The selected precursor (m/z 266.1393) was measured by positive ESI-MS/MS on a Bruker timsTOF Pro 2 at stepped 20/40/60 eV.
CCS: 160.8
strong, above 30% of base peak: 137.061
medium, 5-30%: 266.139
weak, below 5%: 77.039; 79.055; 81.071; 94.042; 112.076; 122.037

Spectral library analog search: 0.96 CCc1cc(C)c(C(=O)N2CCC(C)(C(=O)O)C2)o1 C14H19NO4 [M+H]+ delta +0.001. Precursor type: [M+H]+. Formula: C14H19NO4. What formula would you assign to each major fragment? 137.061 C8H9O2+. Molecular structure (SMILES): CCc1cc(C)c(C(=O)N2CCC(C(=O)O)CC2)o1.
